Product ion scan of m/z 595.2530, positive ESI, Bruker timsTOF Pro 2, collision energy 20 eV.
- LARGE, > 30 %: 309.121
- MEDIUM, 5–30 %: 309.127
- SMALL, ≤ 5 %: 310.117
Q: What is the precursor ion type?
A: [2M+Na]+
Q: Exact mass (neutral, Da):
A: 286.1317
Q: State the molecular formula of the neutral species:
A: C16H18N2O3
